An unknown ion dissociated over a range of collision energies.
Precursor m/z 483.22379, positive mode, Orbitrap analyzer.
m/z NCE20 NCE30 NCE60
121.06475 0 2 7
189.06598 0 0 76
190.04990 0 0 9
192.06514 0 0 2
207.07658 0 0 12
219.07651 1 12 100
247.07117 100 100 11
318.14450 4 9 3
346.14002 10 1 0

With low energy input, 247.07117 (C12H11N2O4+) is the prominent product ion; with high energy input, 219.07651 (C11H11N2O3+) is.
- Which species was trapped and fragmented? [M+H]+
- Which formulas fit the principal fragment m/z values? 346.14002 C17H20N3O5+, 247.07117 C12H11N2O4+, 219.07651 C11H11N2O3+, 207.07658 C10H11N2O3+, 189.06598 C10H9N2O2+
- Formula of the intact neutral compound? C25H30N4O6
- State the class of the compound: Amino acids, peptides, and analogues
- Which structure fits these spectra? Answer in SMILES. COc1cc2ncn(CC(=O)NC(C(=O)NCCc3ccc(O)cc3)C(C)C)c(=O)c2cc1OC
